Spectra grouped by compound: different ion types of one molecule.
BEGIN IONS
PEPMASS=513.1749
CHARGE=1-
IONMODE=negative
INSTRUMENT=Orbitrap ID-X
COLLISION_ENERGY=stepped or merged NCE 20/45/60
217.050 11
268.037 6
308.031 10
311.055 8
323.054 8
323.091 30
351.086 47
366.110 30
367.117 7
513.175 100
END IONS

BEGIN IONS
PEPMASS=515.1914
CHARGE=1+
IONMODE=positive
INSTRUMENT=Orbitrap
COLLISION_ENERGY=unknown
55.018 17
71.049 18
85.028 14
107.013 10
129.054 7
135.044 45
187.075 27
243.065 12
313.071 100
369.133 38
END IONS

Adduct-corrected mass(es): 514.1822 from 513.1749 as [M-H]-; 514.1841 from 515.1914 as [M+H]+.
{"formula": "C27H30O10", "fragments": "from the [M-H]- precursor, 366.110 C21H18O6-; 351.086 C20H15O6-; 323.091 C19H15O5-; 323.054 C18H11O6-; 308.031 C17H8O6-", "name": "Baohuoside I", "smiles": "C1(Oc2c(-c3ccc(OC)cc3)oc3c(CC=C(C)C)c(O)cc(O)c3c2=O)OC(C)C(O)C(O)C1O"}
